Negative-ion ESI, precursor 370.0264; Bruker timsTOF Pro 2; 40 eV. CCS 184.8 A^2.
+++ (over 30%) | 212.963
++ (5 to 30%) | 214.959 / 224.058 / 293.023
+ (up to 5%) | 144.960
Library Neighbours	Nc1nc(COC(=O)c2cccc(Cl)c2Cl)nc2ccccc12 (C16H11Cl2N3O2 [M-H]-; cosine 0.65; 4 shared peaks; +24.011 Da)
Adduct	[M-H]-
Formula	C17H11Cl2N5O
Smiles	Cc1nc(NC(=O)c2ccc(Cl)cc2Cl)n(-c2ccc(C#N)cc2)n1
